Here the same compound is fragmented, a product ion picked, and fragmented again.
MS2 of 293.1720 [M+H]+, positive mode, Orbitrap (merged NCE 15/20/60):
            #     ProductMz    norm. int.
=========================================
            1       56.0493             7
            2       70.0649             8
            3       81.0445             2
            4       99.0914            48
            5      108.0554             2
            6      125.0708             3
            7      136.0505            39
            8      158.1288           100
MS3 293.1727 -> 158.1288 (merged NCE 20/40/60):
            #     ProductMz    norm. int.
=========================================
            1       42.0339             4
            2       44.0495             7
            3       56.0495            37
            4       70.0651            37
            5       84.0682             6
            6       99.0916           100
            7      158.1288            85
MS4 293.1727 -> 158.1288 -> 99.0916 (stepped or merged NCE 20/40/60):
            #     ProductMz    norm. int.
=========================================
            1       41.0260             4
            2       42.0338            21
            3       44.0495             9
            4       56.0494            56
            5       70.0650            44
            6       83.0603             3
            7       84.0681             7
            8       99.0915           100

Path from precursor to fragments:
C13H21N6O2+ -(C6H5N3O)-> C7H16N3O+ -(C2H5NO)-> C5H11N2+
FORMULA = C13H20N6O2
SMILES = CNC(=O)CN1CCN(C(=O)Nc2ccnnc2C)CC1
